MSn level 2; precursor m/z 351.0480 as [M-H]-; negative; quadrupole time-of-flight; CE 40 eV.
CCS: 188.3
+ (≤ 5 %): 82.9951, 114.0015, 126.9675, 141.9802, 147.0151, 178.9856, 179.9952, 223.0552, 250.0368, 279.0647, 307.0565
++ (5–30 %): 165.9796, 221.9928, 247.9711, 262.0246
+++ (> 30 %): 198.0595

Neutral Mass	352.0551
Precursor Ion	C15H15N2O4S2-
Fragments	307.0565 C14H15N2O2S2-; 247.9711 C10H4N2O2S2-; 221.9928 C9H6N2OS2-; 165.9796 C7H4NS2-; 82.9951 C4H3S-
Neutral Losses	CO2 (carbon dioxide) to 307.0565
Formula	C15H16N2O4S2
Rdbe	9
Groups	carboxylic acid; amide; thiophene; thiazole
Smiles	O=C(O)CN(C(=O)c1csc(-c2cccs2)n1)C1CCOCC1
